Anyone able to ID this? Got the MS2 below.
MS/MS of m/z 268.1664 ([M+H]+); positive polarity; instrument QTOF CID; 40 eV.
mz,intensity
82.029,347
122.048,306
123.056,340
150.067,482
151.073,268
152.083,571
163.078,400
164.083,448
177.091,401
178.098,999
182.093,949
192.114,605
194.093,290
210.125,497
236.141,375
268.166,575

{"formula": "C13H21N3O3", "smiles": "COCc1nc(OC)cc(N2CCCOC(C)C2)n1"}
